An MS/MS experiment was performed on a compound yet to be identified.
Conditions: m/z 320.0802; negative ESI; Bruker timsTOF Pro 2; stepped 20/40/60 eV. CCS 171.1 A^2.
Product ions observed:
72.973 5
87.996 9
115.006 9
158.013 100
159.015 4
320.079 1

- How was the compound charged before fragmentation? [M-H]-
- Which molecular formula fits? C15H16ClN3O3
- What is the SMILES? Cn1ncc(Cl)c1C(=O)NCC(C)(C(=O)O)c1ccccc1
